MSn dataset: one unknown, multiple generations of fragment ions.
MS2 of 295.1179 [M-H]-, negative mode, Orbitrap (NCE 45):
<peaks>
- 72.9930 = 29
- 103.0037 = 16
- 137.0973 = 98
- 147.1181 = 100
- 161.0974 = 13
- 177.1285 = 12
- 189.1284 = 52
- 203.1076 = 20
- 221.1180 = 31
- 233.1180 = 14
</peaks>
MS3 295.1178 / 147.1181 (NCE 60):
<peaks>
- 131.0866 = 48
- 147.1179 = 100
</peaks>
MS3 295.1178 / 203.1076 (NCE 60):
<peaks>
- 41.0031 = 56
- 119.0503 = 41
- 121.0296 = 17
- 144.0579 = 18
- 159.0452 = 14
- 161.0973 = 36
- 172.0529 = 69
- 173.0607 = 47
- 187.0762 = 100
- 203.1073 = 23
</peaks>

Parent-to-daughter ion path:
C15H19O6-, minus C4H4O6 gives C11H15-
C15H19O6-, minus C2H4O4 gives C13H15O2-
- Give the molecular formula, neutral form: C15H20O6
- Output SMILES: CC1(C)CC2C=C(C(=O)O)C3COC(=O)C(O)(CO)C23C1
